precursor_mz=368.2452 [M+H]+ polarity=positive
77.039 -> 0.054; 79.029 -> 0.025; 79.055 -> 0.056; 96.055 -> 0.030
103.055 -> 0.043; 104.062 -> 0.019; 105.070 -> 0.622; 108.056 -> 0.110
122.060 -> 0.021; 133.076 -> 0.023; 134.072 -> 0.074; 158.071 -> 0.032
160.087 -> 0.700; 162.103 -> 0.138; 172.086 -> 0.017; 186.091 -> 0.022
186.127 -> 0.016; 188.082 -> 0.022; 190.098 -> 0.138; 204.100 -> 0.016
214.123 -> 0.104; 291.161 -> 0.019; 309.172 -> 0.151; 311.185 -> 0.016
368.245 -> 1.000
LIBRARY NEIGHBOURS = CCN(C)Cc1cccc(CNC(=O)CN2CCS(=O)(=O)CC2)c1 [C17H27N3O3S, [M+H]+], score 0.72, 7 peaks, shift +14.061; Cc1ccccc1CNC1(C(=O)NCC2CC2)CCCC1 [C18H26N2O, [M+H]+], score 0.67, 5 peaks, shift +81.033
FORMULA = C21H29N5O
FRAGMENTS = 309.172 C18H21N4O+; 190.098 C10H12N3O+; 162.103 C9H12N3+; 160.087 C9H10N3+; 105.070 C8H9+
NAME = N-[(3-{[ethyl(methyl)amino]methyl}phenyl)methyl]-1-(pyrimidin-2-yl)piperidine-4-carboxamide
SMILES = CCN(C)Cc1cccc(CNC(=O)C2CCN(c3ncccn3)CC2)c1
INSTRUMENT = Bruker timsTOF Pro 2
COLLISION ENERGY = 20/40/60 eV combined
CCS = 184.8
